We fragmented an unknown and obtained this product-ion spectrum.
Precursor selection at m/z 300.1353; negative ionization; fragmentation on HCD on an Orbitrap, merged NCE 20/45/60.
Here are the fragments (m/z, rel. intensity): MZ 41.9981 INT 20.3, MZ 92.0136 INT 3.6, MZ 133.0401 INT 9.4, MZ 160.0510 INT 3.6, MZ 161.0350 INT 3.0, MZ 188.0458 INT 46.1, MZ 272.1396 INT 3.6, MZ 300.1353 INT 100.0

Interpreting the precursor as [M-H]- gives M = 300.1353 + 1.0073, i.e. 301.1426 Da.
The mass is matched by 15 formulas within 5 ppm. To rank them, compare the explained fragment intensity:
C16H19N3O3 -0.2 ppm, 100%
C8H21ClFN7O2 -1.2 ppm, 78%
C9H19N9OS -2.5 ppm, 45%
C10H20N7O2P +3.2 ppm, 44%
C9H16FN9O2 +4.9 ppm, 44%
Best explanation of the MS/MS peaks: C16H19N3O3 (-0.2 ppm, RDBE 9).
The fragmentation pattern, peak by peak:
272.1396 C15H18N3O2-, loss of carbon monoxide (CO)
188.0458 C9H6N3O2-, loss of C7H12O
160.0510 C8H6N3O-, loss of C8H12O2
133.0401 C7H5N2O-, loss of C9H13NO2
41.9981 CNO-, loss of C15H18N2O2; cyanate
Pretty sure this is O=C(c1cc(-c2ccoc2)n[nH]1)N1CC(C2CCOCC2)C1 - formula checks out as C16H19N3O3.
